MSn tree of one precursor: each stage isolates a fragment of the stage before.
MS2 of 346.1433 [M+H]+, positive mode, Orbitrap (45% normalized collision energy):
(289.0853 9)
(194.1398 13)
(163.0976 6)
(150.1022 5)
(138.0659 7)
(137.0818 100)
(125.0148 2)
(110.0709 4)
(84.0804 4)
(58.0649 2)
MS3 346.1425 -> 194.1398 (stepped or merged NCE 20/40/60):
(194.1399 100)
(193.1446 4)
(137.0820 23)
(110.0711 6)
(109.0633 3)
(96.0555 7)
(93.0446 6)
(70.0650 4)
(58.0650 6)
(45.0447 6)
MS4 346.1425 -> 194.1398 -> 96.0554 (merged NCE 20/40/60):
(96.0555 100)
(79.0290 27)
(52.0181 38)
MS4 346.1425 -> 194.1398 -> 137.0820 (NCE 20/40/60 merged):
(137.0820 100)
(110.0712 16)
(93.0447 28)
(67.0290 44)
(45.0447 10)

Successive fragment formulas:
C17H21ClN5O+ -(C8H5ClO)-> C9H16N5+ -(C5H10N2)-> C4H6N3+
C17H21ClN5O+ -(C8H5ClO)-> C9H16N5+ -(C3H7N)-> C6H9N4+
- What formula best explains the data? C17H20ClN5O
- Structure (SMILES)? CN1CCN(c2cc(NC(=O)Cc3ccc(Cl)cc3)ncn2)CC1
